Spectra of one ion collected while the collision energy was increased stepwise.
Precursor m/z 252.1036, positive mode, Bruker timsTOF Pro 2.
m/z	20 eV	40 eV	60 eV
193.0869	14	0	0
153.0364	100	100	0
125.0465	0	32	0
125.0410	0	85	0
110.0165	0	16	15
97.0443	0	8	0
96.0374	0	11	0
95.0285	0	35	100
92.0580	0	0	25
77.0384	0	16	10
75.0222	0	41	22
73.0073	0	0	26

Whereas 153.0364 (C8H6FO2+) is the most intense fragment under gentle conditions, 95.0285 (C6H4F+) prevails under harsh ones.
{"adduct": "[M+H-H2O]+", "fragments": "153.0364 C8H6FO2+; 125.0465 C6H7NO2+; 125.0410 C7H6FO+; 110.0165 C6H3FO+; 96.0374 C6H5F+; 95.0285 C6H4F+; 77.0384 C6H5+; 75.0222 C6H3+", "formula": "C13H16FNO4", "smiles": "COc1cc(C(=O)NCC(C)(C)C(=O)O)ccc1F"}
